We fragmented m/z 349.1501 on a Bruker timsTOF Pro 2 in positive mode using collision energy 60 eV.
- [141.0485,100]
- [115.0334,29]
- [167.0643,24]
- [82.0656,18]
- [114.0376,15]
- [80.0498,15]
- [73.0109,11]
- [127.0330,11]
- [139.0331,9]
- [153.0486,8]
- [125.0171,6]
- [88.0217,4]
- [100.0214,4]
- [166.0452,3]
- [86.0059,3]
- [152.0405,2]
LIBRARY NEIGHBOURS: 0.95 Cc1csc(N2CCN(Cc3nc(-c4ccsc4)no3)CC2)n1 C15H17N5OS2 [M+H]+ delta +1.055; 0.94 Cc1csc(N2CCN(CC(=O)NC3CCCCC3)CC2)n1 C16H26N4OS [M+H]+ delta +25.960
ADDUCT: [M+H]+
CANDIDATE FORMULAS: C13H24ClF3N2O3 (+0.2 ppm), C12H24F3N2O4P (+0.7 ppm), C12H16F4N8 (-1.7 ppm), C17H21FN4OS (+2.3 ppm), C11H26FN2O7P (-9.6 ppm); 67 CHNOPSFCl formulas within 10 ppm
FORMULA: C17H21FN4OS
FRAGMENTS: 167.0643 C8H11N2S+, 141.0485 C6H9N2S+, 127.0330 C5H7N2S+, 82.0656 C5H8N+, 80.0498 C5H6N+
SMILES: Cc1cnc(N2CCN(CCC(=O)Nc3ccccc3F)CC2)s1
